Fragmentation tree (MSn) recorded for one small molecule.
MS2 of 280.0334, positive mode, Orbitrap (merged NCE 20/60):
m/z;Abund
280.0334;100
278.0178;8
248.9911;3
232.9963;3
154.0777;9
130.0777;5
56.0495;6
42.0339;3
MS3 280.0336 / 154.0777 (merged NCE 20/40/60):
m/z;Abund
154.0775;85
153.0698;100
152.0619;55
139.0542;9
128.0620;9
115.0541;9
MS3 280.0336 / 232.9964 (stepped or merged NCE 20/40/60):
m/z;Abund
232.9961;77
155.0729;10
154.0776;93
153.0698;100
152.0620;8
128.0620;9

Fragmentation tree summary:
C13H15BrNO+, minus CH5BrNO gives C12H10+
C13H15BrNO+, minus CH5NO gives C12H10Br+
{"adduct": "[M+H]+", "formula": "C13H14BrNO", "smiles": "O=C1c2cc(Br)ccc2CC12CCNCC2", "name": "6-Bromospiro[indene-2,4'-piperidin]-1(3H)-one"}
